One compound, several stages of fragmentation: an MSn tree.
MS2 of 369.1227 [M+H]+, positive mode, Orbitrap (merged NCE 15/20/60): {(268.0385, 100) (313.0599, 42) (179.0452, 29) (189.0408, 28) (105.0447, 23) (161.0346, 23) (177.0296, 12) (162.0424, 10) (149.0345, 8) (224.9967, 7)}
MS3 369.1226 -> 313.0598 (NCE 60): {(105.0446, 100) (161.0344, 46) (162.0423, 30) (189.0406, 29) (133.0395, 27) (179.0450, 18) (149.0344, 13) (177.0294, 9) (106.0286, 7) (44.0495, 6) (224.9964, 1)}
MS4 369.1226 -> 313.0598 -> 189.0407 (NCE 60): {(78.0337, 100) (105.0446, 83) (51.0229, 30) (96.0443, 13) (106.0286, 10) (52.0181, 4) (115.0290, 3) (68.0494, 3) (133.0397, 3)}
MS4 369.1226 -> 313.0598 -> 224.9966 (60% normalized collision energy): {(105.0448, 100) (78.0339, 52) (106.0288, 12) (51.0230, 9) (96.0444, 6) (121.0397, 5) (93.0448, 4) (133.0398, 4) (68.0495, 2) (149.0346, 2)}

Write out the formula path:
C15H21N4O5S+ -(C4H8)-> C11H13N4O5S+ -(C3H8N2O)-> C8H5N2O4S+
{"formula": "C15H20N4O5S", "smiles": "c1cc2[nH]c(=O)c(=O)[nH]c2cc1S(=O)(=O)NC(C)C(=O)NC(C)(C)C", "name": "N-tert-butyl-2-(2,3-dioxo-1,2,3,4-tetrahydroquinoxaline-6-sulfonamido)propanamide"}
